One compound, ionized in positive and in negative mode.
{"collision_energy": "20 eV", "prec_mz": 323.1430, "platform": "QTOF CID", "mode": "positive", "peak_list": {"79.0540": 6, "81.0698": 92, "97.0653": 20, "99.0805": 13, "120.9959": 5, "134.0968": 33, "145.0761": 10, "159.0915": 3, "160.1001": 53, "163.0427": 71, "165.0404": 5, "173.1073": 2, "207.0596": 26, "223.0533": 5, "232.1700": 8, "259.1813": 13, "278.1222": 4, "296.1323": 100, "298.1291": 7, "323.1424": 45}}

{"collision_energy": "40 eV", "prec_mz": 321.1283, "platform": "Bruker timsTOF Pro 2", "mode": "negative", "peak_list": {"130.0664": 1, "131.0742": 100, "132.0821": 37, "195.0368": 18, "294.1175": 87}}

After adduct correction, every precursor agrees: 322.1357 from 323.1430 as [M+H]+, 322.1356 from 321.1283 as [M-H]-.
formula	C16H22N2O3S
fragments	from the [M+H]+ precursor, 296.1323 C15H22NO3S+; 163.0427 C6H11O3S+; 160.1001 C10H12N2+; 134.0968 C9H12N+; 81.0698 C6H9+
smiles	CC(C)(C#N)c1ccc(NS(=O)(=O)CC2CCCCO2)cc1
